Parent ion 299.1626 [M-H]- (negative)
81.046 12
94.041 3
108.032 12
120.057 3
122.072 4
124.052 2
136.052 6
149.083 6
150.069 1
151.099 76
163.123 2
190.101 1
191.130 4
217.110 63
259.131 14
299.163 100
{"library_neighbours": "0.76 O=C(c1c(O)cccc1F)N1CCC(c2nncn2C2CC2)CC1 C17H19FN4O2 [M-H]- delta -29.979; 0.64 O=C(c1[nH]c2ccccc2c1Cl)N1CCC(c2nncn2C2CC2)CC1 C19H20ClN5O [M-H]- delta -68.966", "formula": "C15H20N6O", "fragments": "259.131 C12H15N6O-, 217.110 C11H13N4O-, 151.099 C7H11N4-, 149.083 C7H9N4-, 81.046 C4H5N2-", "groups": "amide, piperidine, pyrazole", "smiles": "Cc1[nH]ncc1C(=O)N1CCC(c2nncn2C2CC2)CC1", "instrument": "Bruker timsTOF Pro 2", "collision_energy": "40 eV", "ccs": "173.2"}
